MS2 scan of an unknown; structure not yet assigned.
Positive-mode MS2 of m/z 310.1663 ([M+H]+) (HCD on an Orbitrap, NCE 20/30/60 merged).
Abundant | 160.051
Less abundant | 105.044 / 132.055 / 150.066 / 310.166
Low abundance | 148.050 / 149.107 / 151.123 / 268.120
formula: C17H19N5O
smiles: Cc1[nH]nc2ncc(C(=O)N(Cc3ccccn3)C(C)C)cc12
